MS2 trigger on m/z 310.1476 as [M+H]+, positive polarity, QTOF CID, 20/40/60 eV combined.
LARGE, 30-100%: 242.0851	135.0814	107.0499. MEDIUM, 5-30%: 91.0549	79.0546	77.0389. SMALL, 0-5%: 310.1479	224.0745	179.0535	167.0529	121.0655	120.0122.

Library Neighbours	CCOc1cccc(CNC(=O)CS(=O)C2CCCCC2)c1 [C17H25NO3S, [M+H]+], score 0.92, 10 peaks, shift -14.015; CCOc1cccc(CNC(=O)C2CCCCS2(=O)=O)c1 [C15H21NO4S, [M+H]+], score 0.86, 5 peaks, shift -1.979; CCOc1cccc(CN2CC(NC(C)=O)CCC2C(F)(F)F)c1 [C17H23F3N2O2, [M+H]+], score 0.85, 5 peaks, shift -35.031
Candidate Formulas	C16H23NO3S (+1.5 ppm), C15H26Cl2FN (-7.5 ppm), C12H25ClN3O2P (+9.8 ppm); 26 CHNOPSFCl formulas within 10 ppm
Formula	C16H23NO3S
Fragments	242.0851 C11H16NO3S+, 135.0814 C9H11O+, 107.0499 C7H7O+
Name	2-(cyclopentanesulfinyl)-N-[(3-ethoxyphenyl)methyl]acetamide
Smiles	CCOc1cccc(CNC(=O)CS(=O)C2CCCC2)c1
